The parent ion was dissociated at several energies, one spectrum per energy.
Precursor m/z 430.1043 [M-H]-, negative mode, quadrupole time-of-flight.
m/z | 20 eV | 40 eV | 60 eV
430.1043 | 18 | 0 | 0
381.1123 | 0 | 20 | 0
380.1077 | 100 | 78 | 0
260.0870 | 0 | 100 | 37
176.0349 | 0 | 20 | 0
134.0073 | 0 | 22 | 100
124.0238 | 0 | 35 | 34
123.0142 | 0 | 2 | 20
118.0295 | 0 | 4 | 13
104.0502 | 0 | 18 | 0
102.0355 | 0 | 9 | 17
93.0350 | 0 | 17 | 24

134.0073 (C7H4NS-) becomes the base peak at high energy, while 380.1077 (C20H18N3O3S-) holds that role at low energy.
1. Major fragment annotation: 380.1077 C20H18N3O3S-, 134.0073 C7H4NS-, 118.0295 C7H4NO-, 104.0502 C7H6N-, 93.0350 C6H5O-
2. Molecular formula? C21H19F2N3O3S
3. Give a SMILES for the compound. c1cccc2sc(C3CCCN3C(=O)CNC(=O)c3ccccc3OC(F)F)nc12
4. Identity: N-{2-[2-(1,3-benzothiazol-2-yl)pyrrolidin-1-yl]-2-oxoethyl}-2-(difluoromethoxy)benzamide
